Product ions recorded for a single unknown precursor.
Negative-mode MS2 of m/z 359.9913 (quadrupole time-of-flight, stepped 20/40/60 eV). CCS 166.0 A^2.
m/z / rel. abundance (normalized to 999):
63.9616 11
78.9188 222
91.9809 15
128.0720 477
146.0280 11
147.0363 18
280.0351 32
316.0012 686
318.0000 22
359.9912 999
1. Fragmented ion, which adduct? [M-H]-
2. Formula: C13H16BrNO4S
3. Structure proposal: O=C(O)C1CCCN(S(=O)(=O)Cc2ccccc2Br)C1
